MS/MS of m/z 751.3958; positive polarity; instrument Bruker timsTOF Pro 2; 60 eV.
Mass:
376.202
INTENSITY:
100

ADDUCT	[2M+H]+
FORMULA	C23H25N3O2
